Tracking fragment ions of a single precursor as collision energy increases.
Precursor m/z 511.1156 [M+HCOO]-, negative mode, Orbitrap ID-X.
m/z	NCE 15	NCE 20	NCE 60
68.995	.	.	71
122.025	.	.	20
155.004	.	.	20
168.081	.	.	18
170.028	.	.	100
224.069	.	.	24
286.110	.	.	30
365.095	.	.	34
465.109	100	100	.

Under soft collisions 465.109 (C22H20F3N2O4S-) leads; under hard collisions 170.028 (C7H8NO2S-) leads.
{"formula": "C22H21F3N2O4S", "smiles": "Cc1c(C(=O)Nc2ccc(S(C)(=O)=O)cc2)cn(CCO)c1-c1ccccc1C(F)(F)F", "name": "Esaxerenone"}
